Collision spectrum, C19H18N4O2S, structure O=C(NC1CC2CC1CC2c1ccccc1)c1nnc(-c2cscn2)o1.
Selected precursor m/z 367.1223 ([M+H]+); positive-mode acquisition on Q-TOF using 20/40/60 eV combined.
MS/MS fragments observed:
71.990 : 5, 83.990 : 4 = C3H2NS+, 91.054 : 7 = C7H7+, 99.985 : 4, 111.002 : 5, 111.985 : 26, 126.997 : 5, 129.070 : 3 = C10H9+, 154.008 : 100 = C5H4N3OS+, 156.004 : 6, 171.117 : 3 = C13H15+, 367.123 : 24 = C19H19N4O2S+
